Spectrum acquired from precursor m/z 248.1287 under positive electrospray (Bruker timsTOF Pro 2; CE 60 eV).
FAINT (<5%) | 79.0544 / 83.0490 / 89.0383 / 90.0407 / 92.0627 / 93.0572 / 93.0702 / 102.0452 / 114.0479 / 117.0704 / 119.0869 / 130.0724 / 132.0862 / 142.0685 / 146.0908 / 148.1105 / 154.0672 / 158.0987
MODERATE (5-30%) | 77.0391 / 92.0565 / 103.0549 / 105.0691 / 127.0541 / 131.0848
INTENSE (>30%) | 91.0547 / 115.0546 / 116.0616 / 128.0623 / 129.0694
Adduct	[M+H]+
Neutral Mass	247.1208
Precursor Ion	C14H18NO3+
Diagnostic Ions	91.0547 = benzyl/tropylium, 77.0391 = phenyl
Formula	C14H17NO3
Rdbe	7
Smiles	CCN1C(=O)CC(C(=O)O)C1c1cccc(C)c1
Name	1-ethyl-2-(3-methylphenyl)-5-oxopyrrolidine-3-carboxylic acid
